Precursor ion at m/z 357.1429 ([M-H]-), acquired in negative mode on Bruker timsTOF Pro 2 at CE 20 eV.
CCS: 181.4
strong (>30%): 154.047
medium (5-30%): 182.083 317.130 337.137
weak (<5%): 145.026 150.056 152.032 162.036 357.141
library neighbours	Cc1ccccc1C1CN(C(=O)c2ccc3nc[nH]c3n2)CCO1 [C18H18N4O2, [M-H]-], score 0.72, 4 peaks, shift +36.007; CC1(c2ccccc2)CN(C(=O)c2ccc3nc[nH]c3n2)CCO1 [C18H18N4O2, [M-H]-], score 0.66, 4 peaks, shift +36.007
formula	C17H21F3N2O3
fragments	317.130 C17H18FN2O3-; 182.083 C9H12NO3-; 154.047 C8H6F2N-
smiles	COC1CCCCN(CC(=O)NCCc2ccc(F)c(F)c2F)C1=O
name	2-(3-methoxy-2-oxoazepan-1-yl)-N-[2-(2,3,4-trifluorophenyl)ethyl]acetamide
